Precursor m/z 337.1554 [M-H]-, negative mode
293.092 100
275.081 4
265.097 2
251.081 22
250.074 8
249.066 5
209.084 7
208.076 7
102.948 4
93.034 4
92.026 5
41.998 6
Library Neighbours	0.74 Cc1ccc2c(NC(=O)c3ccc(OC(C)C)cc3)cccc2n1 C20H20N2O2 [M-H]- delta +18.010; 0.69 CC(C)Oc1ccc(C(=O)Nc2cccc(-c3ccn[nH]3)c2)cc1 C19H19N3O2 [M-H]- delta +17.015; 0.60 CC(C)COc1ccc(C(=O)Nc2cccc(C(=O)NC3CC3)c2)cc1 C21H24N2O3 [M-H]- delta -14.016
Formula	C20H22N2O3
Precursor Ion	C20H21N2O3-
Diagnostic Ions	41.998 = cyanate
Rdbe	11
Smiles	CC(=O)N1CCc2ccc(NC(=O)c3ccc(OC(C)C)cc3)cc21
Instrument	Orbitrap ID-X
Collision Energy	NCE 60%
